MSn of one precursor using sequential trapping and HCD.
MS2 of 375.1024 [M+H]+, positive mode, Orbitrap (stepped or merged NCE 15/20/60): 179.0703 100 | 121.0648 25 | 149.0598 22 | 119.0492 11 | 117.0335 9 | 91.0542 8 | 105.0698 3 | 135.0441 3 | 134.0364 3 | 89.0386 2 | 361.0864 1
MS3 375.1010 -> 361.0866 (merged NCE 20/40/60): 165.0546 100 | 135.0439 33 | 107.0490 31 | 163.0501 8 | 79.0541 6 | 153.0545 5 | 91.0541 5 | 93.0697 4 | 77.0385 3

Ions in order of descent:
C18H19N2O5S+ -(CH2)-> C17H17N2O5S+
Proposed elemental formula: C18H18N2O5S. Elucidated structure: COC(=O)c1ccc(OC)c(CN2C=NS(=O)(=O)c3ccc(C)cc32)c1.
